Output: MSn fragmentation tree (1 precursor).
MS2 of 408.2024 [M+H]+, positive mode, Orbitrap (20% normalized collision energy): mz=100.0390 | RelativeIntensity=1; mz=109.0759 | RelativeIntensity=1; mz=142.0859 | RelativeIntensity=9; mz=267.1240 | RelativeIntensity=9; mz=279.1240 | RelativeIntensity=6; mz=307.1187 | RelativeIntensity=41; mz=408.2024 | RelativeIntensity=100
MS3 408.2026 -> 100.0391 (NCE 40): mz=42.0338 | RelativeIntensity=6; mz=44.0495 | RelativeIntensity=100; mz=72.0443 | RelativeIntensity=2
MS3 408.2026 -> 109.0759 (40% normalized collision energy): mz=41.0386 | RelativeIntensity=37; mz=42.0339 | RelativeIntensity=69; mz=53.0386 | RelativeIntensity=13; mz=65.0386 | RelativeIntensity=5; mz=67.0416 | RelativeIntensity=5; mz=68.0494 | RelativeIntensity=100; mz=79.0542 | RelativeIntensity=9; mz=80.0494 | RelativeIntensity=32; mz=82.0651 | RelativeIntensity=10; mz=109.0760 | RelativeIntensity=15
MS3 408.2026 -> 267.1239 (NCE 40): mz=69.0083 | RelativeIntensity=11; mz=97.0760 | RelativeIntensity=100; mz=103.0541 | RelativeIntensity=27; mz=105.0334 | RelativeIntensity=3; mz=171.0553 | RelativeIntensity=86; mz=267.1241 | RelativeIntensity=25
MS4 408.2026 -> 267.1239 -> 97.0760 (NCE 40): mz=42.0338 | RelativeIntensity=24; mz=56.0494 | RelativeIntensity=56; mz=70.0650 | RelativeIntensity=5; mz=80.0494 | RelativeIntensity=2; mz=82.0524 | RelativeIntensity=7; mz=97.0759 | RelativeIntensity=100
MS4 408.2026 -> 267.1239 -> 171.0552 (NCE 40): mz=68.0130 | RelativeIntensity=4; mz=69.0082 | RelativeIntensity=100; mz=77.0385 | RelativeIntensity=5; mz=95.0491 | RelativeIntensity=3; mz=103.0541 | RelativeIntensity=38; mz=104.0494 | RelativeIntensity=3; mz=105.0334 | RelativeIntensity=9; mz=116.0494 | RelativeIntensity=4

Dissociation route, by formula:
C22H26N5O3+ -(C18H20N4O)-> C4H6NO2+
C22H26N5O3+ -(C7H11NO2)-> C15H15N4O+ -(C10H6N2O)-> C5H9N2+
C22H26N5O3+ -(C7H11NO2)-> C15H15N4O+ -(C5H8N2)-> C10H7N2O+
1. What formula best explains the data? C22H25N5O3
2. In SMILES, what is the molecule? Cc1cc(C)n(-c2nc(-c3ccccc3)cc(=O)n2CC(=O)NCC2CCCO2)n1
